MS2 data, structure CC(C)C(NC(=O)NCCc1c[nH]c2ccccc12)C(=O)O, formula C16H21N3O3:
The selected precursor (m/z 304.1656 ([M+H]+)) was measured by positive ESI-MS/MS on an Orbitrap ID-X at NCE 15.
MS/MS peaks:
strong (>30%): 118.086 187.086
medium (5-30%): 72.080 144.080
